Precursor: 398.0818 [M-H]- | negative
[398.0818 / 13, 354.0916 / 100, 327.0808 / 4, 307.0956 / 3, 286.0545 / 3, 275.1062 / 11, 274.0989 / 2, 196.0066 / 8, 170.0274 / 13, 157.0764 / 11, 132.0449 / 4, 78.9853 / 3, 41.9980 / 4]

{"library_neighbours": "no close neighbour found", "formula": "C19H17N3O5S", "fragments": "354.0916 C18H16N3O3S-; 170.0274 C7H8NO2S-; 157.0764 C10H9N2-", "diagnostic_ions": "41.9980 = cyanate", "smiles": "CS(=O)(=O)c1cc(NC(=O)c2ccc(Cn3cccn3)cc2)cc(C(=O)O)c1", "instrument": "Orbitrap ID-X", "collision_energy": "30% (normalized)"}
